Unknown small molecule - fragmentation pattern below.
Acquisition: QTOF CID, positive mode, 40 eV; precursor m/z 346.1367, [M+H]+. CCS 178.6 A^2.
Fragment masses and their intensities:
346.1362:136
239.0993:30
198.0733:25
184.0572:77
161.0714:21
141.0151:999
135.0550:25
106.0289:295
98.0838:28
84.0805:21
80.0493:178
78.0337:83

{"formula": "C18H17F2N3O2", "groups": "amide, benzene ring, pyridine, aryl fluoride", "smiles": "O=C(c1ccncc1)N1CCCN(C(=O)c2c(F)cccc2F)CC1"}
